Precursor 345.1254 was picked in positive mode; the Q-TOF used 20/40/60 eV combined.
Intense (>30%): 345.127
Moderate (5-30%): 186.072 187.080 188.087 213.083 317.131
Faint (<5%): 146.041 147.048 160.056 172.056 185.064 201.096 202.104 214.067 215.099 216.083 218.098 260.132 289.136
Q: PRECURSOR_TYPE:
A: [M+H]+
Q: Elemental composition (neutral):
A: C18H17FN2O4
Q: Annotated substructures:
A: carboxylic acid; amide; benzene ring; pyridine; morpholine; aryl fluoride
Q: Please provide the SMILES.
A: O=C(O)C1CN(C(=O)c2cc(C3CC3)nc3ccc(F)cc23)CCO1
